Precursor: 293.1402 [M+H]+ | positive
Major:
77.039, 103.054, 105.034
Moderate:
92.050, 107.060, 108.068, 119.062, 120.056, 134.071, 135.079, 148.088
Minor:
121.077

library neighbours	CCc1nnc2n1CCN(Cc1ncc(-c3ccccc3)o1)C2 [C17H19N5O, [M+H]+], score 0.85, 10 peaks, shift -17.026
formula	C17H16N4O
fragments	148.088 C8H10N3+; 134.071 C7H8N3+; 120.056 C6H6N3+; 119.062 C7H7N2+; 77.039 C6H5+
smiles	c1ccc(-c2cnc(CN3CCc4cncnc4C3)o2)cc1
instrument	Bruker timsTOF Pro 2
collision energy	60 eV
ccs	174.1
